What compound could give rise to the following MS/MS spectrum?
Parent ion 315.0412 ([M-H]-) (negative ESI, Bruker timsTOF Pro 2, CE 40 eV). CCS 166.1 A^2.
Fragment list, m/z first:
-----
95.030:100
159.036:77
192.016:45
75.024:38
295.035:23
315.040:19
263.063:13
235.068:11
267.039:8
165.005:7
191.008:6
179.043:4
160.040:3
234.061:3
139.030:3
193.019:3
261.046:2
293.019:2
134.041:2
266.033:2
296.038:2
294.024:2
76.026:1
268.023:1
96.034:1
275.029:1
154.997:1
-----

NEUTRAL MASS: 316.0482
PRECURSOR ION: C16H9F2N2OS-
FRAGMENTS: 192.016 C9H5FN2S-; 95.030 C6H4F-; 75.024 C6H3-
FORMULA: C16H10F2N2OS
RDBE: 12
GROUPS: amide, benzene ring, thiazole, aryl fluoride
SMILES: O=C(Nc1scnc1-c1ccc(F)cc1)c1ccccc1F
